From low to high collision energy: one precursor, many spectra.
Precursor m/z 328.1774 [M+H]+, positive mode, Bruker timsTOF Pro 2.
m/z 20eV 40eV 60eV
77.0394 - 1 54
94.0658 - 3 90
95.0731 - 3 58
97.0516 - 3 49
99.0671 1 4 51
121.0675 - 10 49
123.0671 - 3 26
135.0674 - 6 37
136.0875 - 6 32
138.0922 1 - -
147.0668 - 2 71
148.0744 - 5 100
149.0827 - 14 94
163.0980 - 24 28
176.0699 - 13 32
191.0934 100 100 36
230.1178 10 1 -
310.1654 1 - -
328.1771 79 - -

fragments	230.1178 C14H16NO2+, 191.0934 C9H11N4O+, 163.0980 C8H11N4+, 149.0827 C7H9N4+, 147.0668 C7H7N4+, 136.0875 C7H10N3+, 135.0674 C6H7N4+, 123.0671 C5H7N4+
formula	C17H21N5O2
smiles	CC1=C(C(=O)NCCOc2ccccc2)C(C)n2ncnc2N1C
